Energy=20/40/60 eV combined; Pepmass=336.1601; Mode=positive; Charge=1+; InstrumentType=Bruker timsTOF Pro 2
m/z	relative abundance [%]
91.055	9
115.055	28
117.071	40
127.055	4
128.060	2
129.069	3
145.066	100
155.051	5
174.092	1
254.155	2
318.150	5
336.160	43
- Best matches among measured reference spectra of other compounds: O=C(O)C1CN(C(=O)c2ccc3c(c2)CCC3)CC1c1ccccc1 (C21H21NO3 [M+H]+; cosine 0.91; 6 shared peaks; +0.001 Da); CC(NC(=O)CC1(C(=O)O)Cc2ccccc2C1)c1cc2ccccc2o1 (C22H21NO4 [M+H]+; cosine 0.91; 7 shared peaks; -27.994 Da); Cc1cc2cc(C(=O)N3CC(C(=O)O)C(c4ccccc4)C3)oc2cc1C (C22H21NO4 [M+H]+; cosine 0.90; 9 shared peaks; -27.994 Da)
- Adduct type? [M+H]+
- Candidate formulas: C15H27Cl2N3O (-0.9 ppm), C21H21NO3 (+2.0 ppm), C8H24Cl2FN9 (+3.7 ppm), C14H18FN7O2 (+6.6 ppm); 42 CHNOPSFCl formulas within 10 ppm
- Provide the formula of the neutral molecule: C21H21NO3
- Composition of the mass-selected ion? C21H22NO3+
- Peak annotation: 318.150 C21H20NO2+, 155.051 C11H7O+, 145.066 C10H9O+, 127.055 C10H7+, 117.071 C9H9+, 115.055 C9H7+, 91.055 C7H7+
- Enter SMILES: c12c(cccc1C(=O)N1CC(C(=O)O)C(c3ccccc3)C1)CCC2
